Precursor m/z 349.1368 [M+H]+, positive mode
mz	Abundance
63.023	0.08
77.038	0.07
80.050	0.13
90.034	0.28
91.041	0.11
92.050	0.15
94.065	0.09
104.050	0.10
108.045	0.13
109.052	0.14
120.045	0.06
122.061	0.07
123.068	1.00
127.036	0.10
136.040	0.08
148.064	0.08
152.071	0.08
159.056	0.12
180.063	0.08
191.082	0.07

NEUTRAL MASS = 348.1285
FORMULA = C18H18F2N2O3
FRAGMENTS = 123.068 C7H9NO+; 109.052 C6H7NO+; 108.045 C6H6NO+; 92.050 C6H6N+; 90.034 C6H4N+
GROUPS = amide, alcohol, methoxy, benzene ring, pyridine, pyrrolidine, aryl fluoride
SMILES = COc1cc(C(=O)N2CC(O)CC2c2cc(F)ccc2F)cc(C)n1
INSTRUMENT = Bruker timsTOF Pro 2
COLLISION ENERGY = 60 eV
CCS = 174.4
